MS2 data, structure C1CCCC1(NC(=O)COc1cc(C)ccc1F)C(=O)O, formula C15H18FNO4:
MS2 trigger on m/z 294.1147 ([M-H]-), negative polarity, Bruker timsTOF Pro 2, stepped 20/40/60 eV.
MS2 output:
# 0-5%
105.0341 [C7H5O-]
# 5-30%
128.0718 [C6H10NO2-] 138.0559 [C7H8NO2-] 168.0663 [C8H10NO3-] 294.1142 [C15H17FNO4-]
# 30-100%
125.0410 [C7H6FO-]
Ion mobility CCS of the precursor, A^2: 168.4
